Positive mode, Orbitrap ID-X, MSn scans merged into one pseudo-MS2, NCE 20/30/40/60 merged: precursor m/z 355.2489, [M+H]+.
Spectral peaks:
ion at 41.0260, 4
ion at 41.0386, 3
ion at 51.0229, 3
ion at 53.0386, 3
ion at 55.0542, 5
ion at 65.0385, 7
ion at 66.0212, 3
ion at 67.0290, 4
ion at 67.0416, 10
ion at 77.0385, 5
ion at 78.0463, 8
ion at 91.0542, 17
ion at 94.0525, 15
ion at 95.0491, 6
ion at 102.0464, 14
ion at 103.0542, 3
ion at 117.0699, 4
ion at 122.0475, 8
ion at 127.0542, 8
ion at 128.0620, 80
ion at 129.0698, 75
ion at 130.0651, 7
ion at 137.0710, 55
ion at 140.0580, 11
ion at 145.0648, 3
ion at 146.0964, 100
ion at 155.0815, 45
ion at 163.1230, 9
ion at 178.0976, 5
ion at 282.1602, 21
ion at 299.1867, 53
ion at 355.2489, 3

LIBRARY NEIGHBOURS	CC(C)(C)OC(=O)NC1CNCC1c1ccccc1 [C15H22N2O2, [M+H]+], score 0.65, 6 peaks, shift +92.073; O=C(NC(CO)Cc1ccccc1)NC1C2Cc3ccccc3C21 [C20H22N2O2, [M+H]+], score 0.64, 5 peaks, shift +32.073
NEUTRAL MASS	354.2420
FORMULA	C21H30N4O
PRECURSOR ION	C21H31N4O+
NEUTRAL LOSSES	C4H8 (butene) to 299.1867
DIAGNOSTIC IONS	91.0542 = benzyl/tropylium
GROUPS	amide; primary amine; benzene ring; pyrrolidine; pyrazole
SMILES	CC(C)c1cc(C(=O)N2CC(N)C(c3ccccc3)C2)nn1C(C)(C)C
